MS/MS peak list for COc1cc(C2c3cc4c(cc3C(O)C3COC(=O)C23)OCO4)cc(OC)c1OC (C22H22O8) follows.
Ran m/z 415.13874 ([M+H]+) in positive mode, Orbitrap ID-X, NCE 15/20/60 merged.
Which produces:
dominant | 185.05955, 229.04948
intermediate | 247.05971
minor | 115.05399, 119.08529, 129.06957, 199.03901
